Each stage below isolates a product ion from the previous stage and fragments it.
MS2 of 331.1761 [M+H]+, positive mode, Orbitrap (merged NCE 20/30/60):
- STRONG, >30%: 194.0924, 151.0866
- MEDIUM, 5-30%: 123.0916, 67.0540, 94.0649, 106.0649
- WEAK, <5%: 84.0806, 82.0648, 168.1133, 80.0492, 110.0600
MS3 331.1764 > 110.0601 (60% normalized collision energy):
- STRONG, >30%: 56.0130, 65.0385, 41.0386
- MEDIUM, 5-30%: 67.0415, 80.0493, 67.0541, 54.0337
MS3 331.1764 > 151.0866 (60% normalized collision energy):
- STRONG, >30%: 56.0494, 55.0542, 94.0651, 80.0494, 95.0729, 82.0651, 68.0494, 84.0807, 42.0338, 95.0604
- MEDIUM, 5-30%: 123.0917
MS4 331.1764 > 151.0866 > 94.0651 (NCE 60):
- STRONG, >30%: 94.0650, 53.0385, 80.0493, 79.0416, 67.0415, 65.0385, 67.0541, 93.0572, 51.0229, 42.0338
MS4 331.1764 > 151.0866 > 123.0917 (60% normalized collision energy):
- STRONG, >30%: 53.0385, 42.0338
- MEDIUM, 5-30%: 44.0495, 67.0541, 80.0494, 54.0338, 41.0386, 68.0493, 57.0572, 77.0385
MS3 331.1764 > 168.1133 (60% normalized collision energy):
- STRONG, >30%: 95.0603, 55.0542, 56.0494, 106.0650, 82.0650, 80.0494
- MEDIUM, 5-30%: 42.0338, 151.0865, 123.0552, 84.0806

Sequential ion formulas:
C17H23N4O3+ -(C11H15N3O2)-> C6H8NO+
C17H23N4O3+ -(C9H12N2O2)-> C8H11N2O+ -(C2H3NO)-> C6H8N+
C17H23N4O3+ -(C9H12N2O2)-> C8H11N2O+ -(CO)-> C7H11N2+
C17H23N4O3+ -(C9H9NO2)-> C8H14N3O+
{"formula": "C17H22N4O3", "smiles": "COc1ccc(C)cc1NC(=O)N1CCC(c2cc(N)on2)CC1", "name": "4-(5-AMINO-1,2-OXAZOL-3-YL)-N-(2-METHOXY-5-METHYLPHENYL)PIPERIDINE-1-CARBOXAMIDE"}
